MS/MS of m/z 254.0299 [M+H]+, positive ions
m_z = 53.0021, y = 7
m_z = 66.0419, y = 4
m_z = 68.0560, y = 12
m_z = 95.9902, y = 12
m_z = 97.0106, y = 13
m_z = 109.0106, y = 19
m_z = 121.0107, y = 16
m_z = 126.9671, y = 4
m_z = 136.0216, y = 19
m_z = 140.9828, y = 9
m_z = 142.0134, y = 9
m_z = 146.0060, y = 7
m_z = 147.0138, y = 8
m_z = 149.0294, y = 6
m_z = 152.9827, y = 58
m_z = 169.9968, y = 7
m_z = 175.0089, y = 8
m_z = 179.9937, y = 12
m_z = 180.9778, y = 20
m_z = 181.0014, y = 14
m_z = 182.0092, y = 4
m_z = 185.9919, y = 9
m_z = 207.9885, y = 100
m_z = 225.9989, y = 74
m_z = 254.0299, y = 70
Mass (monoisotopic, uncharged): 253.0231
Deduce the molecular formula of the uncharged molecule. C11H11NO2S2
Fragment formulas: 225.9989 C9H8NO2S2+, 207.9885 C9H6NOS2+, 180.9778 C8H5OS2+
Structural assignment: s1cc(-c2cccs2)c(C(=O)OCC)c1N
Instrument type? Orbitrap ID-X
CE: stepped or merged NCE 20/30/60
